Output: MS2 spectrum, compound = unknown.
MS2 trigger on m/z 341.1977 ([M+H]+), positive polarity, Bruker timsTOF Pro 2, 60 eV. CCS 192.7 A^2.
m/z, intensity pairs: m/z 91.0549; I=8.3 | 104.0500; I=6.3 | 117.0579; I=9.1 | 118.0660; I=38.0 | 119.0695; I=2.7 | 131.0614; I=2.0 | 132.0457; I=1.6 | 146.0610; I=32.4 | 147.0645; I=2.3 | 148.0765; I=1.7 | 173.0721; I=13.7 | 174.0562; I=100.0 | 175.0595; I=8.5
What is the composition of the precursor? C19H25N4O2+. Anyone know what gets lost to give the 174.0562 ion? C9H17N3. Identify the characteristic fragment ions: 91.0549 = benzyl/tropylium. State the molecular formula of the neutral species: C19H24N4O2. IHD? 10. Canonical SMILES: CC(C)(C)C(Cn1ccnc1)NC(=O)c1ccc2c(c1)CCC(=O)N2.
